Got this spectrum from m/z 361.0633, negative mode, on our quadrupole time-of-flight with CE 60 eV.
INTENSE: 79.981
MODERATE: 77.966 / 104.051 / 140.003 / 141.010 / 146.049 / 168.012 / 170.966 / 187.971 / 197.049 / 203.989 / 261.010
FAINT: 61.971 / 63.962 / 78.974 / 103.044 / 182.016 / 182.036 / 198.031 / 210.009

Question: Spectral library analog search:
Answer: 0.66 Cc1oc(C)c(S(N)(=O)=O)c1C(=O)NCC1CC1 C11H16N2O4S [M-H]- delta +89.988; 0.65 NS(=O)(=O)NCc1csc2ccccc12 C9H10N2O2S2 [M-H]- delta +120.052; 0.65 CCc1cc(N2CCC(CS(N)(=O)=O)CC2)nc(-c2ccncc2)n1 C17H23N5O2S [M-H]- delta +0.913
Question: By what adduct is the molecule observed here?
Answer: [M-H]-
Question: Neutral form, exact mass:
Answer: 362.0703
Question: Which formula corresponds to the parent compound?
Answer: C14H19ClN2O5S
Question: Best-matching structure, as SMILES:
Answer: C(C)CC(NS(=O)(=O)c1cc(C(=O)NC)cc(Cl)c1C)C(=O)O
